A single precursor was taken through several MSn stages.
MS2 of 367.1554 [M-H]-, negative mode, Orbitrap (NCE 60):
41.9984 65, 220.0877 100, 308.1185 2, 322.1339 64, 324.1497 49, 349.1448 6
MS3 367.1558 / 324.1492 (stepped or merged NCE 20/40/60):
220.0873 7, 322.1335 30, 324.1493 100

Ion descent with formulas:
C23H19N4O-, minus CHNO gives C22H18N3-
1. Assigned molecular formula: C23H20N4O
2. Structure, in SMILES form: Cc1ccc(Nc2c(C(N)=O)cnc3cc(-c4ccncc4)ccc23)cc1C
3. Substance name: cFMS Receptor Inhibitor II
